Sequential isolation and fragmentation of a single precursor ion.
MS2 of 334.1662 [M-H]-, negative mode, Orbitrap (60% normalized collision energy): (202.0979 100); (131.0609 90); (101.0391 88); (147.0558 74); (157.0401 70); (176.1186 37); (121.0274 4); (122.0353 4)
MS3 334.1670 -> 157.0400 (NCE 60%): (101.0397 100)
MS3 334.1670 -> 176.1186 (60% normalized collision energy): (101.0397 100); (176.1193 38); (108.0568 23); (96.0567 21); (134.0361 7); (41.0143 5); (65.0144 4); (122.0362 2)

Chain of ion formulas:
C19H20N5O- -(C10H15N3)-> C9H5N2O-
C19H20N5O- -(C9H6N2O)-> C10H14N3-
{"formula": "C19H21N5O", "smiles": "O=C(Cc1[nH]nc2ccccc12)Nc1cc(C2CC3CCC2C3)[nH]n1"}
